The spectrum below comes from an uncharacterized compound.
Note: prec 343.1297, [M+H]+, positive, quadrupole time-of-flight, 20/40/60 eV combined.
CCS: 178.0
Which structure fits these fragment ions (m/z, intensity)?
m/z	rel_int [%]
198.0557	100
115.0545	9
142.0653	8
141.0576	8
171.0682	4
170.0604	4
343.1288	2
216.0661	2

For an [M+H]+ ion, the uncharged species has mass 343.1297 - 1.0073 = 342.1224 Da.
74 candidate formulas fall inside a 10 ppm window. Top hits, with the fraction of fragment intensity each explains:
C11H18N8O3S +0.5 ppm, 100%
C19H14N6O -1.4 ppm, 100%
C18H18N2O5 +2.5 ppm, 100%
C16H15FN6O2 -4.8 ppm, 100%
While C18H18N2O5 and C19H14N6O explain an equal share of the peaks, the assignment goes to C18H18N2O5 (+2.5 ppm, RDBE 11).
Assigned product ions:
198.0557 C12H8NO2+, loss of C6H11NO3
171.0682 C11H9NO+, loss of C7H10NO4
170.0604 C11H8NO+, loss of C7H11NO4
142.0653 C10H8N+, loss of C8H11NO5
141.0576 C10H7N+, loss of C8H12NO5
Substructures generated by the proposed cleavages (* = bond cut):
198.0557 *C(=O)c1ccc(Oc2cccnc2)cc1
171.0682 *c1ccc(Oc2cccnc2)cc1
170.0604 *c1ccc(Oc2cccnc2)cc1
The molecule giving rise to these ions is O=C(O)CC1COCCN1C(=O)c1ccc(Oc2cccnc2)cc1 (C18H18N2O5).
